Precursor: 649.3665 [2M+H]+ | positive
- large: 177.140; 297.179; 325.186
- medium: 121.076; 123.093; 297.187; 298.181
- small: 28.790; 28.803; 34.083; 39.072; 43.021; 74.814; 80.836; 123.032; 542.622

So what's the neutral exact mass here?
324.1811
Formula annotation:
C16H20N8
Detected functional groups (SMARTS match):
imidazole
Proposed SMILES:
CC1(C)CN(c2nccn3nnnc23)C1c1nccn1CC1CC1
Instrument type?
Bruker timsTOF Pro 2
Which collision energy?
40 eV
Collision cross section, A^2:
232.6
